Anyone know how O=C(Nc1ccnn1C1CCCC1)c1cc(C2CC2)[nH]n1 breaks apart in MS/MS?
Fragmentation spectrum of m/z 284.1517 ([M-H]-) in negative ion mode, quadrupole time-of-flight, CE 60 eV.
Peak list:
# MZ|I
65.014|10
82.040|32
107.061|82
108.020|100
132.056|5
